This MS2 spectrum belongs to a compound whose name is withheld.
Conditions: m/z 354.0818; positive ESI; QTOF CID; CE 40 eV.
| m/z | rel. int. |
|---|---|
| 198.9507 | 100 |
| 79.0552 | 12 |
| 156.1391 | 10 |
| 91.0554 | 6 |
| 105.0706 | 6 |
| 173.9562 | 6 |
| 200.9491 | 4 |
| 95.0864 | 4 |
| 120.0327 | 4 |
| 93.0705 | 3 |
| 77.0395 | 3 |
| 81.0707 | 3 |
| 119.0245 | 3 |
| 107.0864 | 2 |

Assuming [M+H]+, subtracting the adduct gives 354.0818 - 1.0073 = 353.0745 Da for the neutral.
Allowing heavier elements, C15H20BrN3O2 fits at +1.8 ppm (RDBE 7).
Proposed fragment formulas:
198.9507 C6H4BrN2O+, loss of C9H17NO
156.1391 C9H18NO+, loss of C6H3BrN2O
105.0706 C8H9+, loss of C7H12BrN3O2
91.0554 C7H7+, loss of C8H14BrN3O2
79.0552 C6H7+, loss of C9H14BrN3O2
Substructure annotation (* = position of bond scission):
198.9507 *C(=O)Nc1ccncc1Br
156.1391 *N1CC(COC)(C2CCC2)C1
Best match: N-(3-bromopyridin-4-yl)-3-cyclobutyl-3-(methoxymethyl)azetidine-1-carboxamide (C15H20BrN3O2), SMILES COCC1(C2CCC2)CN(C(=O)Nc2ccncc2Br)C1
